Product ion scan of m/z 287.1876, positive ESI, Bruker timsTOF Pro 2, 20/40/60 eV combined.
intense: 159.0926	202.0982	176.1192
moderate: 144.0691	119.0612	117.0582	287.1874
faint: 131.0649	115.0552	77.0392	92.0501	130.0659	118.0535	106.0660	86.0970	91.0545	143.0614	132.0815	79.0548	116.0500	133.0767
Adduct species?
[M+H]+
Which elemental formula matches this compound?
C16H22N4O
SMILES:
Cn1nc(CCNC(=O)NC2CCCC2)c2ccccc21
